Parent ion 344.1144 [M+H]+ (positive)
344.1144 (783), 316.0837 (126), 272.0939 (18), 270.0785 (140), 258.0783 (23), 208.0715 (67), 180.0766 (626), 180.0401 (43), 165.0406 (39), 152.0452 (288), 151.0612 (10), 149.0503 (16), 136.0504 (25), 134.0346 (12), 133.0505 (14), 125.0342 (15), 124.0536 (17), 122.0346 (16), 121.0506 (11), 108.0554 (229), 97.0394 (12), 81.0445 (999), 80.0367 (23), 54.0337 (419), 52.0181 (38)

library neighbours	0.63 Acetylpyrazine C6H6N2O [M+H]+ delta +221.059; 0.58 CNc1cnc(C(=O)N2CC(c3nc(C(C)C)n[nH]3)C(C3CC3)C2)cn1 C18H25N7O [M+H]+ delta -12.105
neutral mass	343.1081
formula	C16H14FN5O3
smiles	CCOC(=O)CNc1ncncc1-c1nc(-c2ccccc2F)no1
instrument	Orbitrap ID-X, MSn scans merged into one pseudo-MS2
collision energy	merged NCE 20/30/40/60
